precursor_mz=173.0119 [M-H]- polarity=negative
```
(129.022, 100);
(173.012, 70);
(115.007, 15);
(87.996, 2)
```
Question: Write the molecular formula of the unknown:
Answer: C6H7ClN2O2
Question: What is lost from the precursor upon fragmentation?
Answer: CO2 (carbon dioxide) to 129.022
Question: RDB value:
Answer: 4
Question: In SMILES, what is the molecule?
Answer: Cc1nn(CC(=O)O)cc1Cl
Question: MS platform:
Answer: Orbitrap ID-X
Question: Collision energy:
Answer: NCE 15%
